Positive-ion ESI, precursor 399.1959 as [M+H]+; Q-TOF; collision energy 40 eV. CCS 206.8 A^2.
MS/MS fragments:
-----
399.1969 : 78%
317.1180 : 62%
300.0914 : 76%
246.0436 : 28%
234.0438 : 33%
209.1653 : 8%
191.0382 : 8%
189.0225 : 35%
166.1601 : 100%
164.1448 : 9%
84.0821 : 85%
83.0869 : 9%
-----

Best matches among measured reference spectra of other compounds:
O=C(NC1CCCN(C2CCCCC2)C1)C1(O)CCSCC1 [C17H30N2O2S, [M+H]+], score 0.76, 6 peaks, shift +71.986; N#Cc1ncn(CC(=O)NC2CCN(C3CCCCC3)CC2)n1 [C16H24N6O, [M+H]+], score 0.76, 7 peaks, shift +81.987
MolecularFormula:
C22H27ClN4O
Major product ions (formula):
300.0914 C16H15ClN3O+, 166.1601 C11H20N+, 84.0821 C5H10N+
Which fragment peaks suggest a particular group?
84.0821 = tetrahydropyridinium (piperidine type)
Suggested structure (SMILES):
O=C(NC1CCN(C2CCCCC2)CC1)c1ccnc(-c2ccc(Cl)cc2)n1
